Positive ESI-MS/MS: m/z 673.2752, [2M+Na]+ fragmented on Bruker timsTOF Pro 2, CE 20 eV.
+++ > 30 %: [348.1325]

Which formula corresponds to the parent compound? C18H19N3O3
